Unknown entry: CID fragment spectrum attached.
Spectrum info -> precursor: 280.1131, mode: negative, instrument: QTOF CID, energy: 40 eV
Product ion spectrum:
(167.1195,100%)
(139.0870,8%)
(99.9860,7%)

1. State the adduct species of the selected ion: [M-H]-
2. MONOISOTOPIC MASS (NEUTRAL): 281.1198
3. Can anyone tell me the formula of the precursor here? C13H18N3O2S-
4. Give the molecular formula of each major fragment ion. 167.1195 C9H15N2O-; 139.0870 C7H11N2O-; 99.9860 C3H2NOS-
5. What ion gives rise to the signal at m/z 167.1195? C9H15N2O-
6. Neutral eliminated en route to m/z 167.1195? C4H3NOS
7. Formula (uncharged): C13H19N3O2S
8. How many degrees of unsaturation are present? 6
9. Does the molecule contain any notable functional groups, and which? amide; tertiary amine; piperidine; thiazole
10. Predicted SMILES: O=C(NCc1csc(=O)[nH]1)C1CCN(C2CC2)CC1
